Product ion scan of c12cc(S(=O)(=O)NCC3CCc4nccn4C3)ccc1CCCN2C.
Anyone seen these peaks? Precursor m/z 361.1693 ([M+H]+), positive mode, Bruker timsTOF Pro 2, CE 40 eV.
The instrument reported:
strong (>30%): 146.097 361.170
medium (5-30%): 82.053 95.061 96.068 121.077 122.082 135.092 151.110 297.207
weak (<5%): 118.066 131.074 150.103 152.118 175.123 210.059
Collision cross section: 188.5
